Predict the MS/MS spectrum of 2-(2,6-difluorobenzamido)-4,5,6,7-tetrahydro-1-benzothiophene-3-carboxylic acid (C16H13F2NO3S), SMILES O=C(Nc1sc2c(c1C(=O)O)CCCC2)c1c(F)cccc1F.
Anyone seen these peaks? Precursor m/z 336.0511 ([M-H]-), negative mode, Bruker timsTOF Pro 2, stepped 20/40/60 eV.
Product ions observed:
S (over 30%):
93.0146,113.0211,336.0516
M (5 to 30%):
150.0018,178.0331,222.0230,244.0243,272.0557
CCS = 175.1
